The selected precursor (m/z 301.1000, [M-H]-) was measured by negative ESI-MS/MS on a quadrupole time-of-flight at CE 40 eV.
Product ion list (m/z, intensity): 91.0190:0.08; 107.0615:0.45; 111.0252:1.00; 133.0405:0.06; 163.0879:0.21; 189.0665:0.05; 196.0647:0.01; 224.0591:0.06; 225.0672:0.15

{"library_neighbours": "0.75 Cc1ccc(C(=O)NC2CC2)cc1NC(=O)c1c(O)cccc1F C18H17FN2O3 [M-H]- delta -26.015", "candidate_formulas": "C16H15FN2O3 (+2.0 ppm), C19H14N2O2 (+5.8 ppm), C11H21F2O5P (-7.3 ppm); 51 CHNOPSFCl formulas within 10 ppm", "formula": "C16H15FN2O3", "fragments": "225.0672 C13H9N2O2-; 163.0879 C9H11N2O-; 111.0252 C6H4FO-; 107.0615 C6H7N2-; 91.0190 C6H3O-", "smiles": "c1cc(O)cc(F)c1C(=O)Nc1cccc(NC(=O)CC)c1"}
